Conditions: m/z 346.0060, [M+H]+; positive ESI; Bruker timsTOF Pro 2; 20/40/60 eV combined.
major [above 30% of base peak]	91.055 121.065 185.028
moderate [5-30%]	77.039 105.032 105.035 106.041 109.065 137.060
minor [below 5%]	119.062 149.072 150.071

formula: C14H13Cl2NO3S
name: N-(2,3-dichlorophenyl)-4-methoxy-3-methylbenzene-1-sulfonamide
smiles: COc1ccc(S(=O)(=O)Nc2cccc(Cl)c2Cl)cc1C
